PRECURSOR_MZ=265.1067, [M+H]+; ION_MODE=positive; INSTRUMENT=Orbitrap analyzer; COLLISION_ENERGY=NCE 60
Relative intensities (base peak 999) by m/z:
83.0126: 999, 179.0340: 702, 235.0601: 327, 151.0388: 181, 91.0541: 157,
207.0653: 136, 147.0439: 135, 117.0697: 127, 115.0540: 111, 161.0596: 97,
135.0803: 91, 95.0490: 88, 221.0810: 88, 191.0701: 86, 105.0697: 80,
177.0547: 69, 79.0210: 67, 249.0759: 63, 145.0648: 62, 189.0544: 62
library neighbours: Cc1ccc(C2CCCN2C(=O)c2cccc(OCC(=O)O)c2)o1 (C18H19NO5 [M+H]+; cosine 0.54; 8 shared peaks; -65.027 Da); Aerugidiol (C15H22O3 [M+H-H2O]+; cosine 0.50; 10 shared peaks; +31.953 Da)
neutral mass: 264.0998
formula: C14H16O5
fragments: 235.0601 C12H11O5+, 221.0810 C12H13O4+, 207.0653 C11H11O4+
name: 4,7,8-trimethoxy-3,5-dimethylchromen-2-one
smiles: c12oc(=O)c(C)c(OC)c1c(C)cc(OC)c2OC
reported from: Leucas inflata, Juniperus sabina
